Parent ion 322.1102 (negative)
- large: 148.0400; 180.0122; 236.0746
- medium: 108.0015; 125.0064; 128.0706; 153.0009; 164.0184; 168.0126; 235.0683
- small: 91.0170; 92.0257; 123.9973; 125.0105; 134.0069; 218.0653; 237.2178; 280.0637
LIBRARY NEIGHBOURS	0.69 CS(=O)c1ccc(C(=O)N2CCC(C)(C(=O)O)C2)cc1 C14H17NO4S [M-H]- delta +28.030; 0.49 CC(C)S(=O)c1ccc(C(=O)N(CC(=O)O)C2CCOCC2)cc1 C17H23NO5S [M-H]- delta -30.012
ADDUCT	[M-H]-
NEUTRAL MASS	323.1191
FORMULA	C16H21NO4S
SMILES	CC(C)S(=O)c1ccc(C(=O)N2CCC(C)(C(=O)O)C2)cc1
INSTRUMENT	Bruker timsTOF Pro 2
COLLISION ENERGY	40 eV
CCS	189.2
